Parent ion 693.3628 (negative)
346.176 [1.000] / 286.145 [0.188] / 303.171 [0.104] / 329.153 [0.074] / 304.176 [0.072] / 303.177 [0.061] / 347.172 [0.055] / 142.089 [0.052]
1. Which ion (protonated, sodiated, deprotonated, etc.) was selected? [2M-H]-
2. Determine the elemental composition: C18H25N3O4
3. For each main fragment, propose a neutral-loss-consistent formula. 346.176 C18H24N3O4-, 303.171 C17H23N2O3-, 286.145 C17H20NO3-
4. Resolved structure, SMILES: Cc1ccccc1C(CC(=O)N1CCCC(C)C1C(=O)O)NC(N)=O
5. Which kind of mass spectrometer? Bruker timsTOF Pro 2
6. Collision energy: stepped 20/40/60 eV
7. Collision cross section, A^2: 251.8
